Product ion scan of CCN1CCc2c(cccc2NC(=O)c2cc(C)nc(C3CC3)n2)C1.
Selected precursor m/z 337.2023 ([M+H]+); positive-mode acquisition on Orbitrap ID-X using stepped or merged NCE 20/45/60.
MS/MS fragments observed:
#Mass,Rel. Int. %
58.0648,18
66.0335,2
68.0491,7
92.0490,3
115.0539,4
133.0756,34
135.0913,8
185.1070,3
203.1176,10
262.1338,7
274.1340,25
280.1445,9
292.1446,5
337.2019,100
